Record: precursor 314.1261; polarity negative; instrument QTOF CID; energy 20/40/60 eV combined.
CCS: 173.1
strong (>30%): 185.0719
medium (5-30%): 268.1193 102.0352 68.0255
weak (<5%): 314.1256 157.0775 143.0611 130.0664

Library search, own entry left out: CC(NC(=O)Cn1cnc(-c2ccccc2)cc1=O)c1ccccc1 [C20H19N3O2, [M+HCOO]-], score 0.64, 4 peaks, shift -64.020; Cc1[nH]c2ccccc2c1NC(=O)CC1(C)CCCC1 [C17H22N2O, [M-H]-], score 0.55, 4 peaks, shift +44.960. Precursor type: [M+HCOO]-. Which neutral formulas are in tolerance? C14H15N5O (+0.9 ppm), C9H15F4N5 (+5.7 ppm), C13H19NO5 (+5.9 ppm), C11H21F2NO2S (+6.7 ppm), C9H21FN3O3P (-9.5 ppm); 16 CHNOPSFCl formulas within 10 ppm. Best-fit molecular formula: C14H15N5O. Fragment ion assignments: 268.1193 C14H14N5O-; 185.0719 C11H9N2O-; 68.0255 C2H2N3-. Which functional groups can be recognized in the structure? alcohol; aniline nitrogen; nitrile; benzene ring; pyrrolidine. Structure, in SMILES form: N#Cc1ccc(N2CCC(O)(Cn3ccnn3)C2)cc1.
